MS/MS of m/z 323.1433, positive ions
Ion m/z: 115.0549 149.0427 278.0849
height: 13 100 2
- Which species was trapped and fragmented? [M+H]+
- Monoisotopic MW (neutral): 322.1351
- Based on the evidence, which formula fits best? C16H22N2O3S
- Proposed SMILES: CN(C)CCN(CC(=O)O)C(=O)C1SCCc2ccccc21
- Instrument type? Bruker timsTOF Pro 2
- CE: 40 eV
- CCS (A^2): 171.9
